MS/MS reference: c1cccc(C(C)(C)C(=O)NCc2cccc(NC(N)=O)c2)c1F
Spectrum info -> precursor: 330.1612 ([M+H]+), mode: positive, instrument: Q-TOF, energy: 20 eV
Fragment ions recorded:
- HIGH [above 30% of base peak]: 137.0766, 149.0715, 313.1349, 330.1616
- MID [5-30%]: 166.0980
